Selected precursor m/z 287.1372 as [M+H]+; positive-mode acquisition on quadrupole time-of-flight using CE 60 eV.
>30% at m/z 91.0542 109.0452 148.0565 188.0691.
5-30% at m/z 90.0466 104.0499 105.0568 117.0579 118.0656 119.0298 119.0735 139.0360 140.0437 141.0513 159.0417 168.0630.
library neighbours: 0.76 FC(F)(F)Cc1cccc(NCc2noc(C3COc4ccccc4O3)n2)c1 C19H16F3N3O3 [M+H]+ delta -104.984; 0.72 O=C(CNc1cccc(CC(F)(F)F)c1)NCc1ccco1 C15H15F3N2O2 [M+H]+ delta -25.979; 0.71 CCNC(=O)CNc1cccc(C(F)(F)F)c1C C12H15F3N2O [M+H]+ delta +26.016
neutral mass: 286.1293
candidate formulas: C11H18F4N2O2 (-1.8 ppm), C14H17F3N2O (+2.2 ppm), C12H22N4S2 (+4.7 ppm), C11H21F3N2OS (-9.6 ppm); 29 CHNOPSFCl formulas within 10 ppm
formula: C14H17F3N2O
fragments: 188.0691 C9H9F3N+; 140.0437 C8H6F2+; 119.0735 C8H9N+; 118.0656 C8H8N+; 91.0542 C7H7+
smiles: CN(C(=O)CNc1cccc(CC(F)(F)F)c1)C1CC1
